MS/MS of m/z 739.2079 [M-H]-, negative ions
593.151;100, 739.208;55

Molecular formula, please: C33H40O19. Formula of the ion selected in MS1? C33H39O19-. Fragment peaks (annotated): 593.151 C27H29O15-. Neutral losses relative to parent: C6H10O4 (an anhydro-deoxyhexose) to 593.151. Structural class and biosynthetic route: Shikimates and Phenylpropanoids / Flavonoids. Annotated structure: CC1OC(OCC2OC(Oc3c(-c4ccc(O)cc4)oc4cc(OC5OC(C)C(O)C(O)C5O)cc(O)c4c3=O)C(O)C(O)C2O)C(O)C(O)C1O. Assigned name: Robinin. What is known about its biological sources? Melilotus officinalis, Phaseolus vulgaris and 14 more. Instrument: Orbitrap ID-X. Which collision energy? NCE 20%.
